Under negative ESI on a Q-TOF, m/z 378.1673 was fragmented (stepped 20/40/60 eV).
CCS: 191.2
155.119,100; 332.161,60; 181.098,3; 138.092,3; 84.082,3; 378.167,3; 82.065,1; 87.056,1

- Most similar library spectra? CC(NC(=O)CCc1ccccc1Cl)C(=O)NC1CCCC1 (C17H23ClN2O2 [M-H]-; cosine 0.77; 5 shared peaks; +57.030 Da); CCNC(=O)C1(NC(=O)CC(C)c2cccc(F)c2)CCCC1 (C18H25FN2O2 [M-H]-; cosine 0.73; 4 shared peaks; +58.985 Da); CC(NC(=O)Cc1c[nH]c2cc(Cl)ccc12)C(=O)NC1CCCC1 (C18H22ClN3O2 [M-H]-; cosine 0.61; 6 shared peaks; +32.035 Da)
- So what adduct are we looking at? [M+HCOO]-
- Theoretical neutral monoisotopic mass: 333.1689
- Elemental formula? C17H23N3O4
- What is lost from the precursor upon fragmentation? CH2O2 (formic acid from the adduct) to 332.161
- Putative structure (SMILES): CC(NC(=O)NCc1ccc2c(c1)OCO2)C(=O)NC1CCCC1
